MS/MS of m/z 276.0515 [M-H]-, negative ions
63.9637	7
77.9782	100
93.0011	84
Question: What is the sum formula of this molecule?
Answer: C11H13F2NO3S
Question: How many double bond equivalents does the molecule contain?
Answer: 5
Question: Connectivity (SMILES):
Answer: CC(NC(=O)CS(C)(=O)=O)c1ccc(F)cc1F
Question: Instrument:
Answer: Bruker timsTOF Pro 2
Question: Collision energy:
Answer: 60 eV
Question: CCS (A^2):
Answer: 158.3
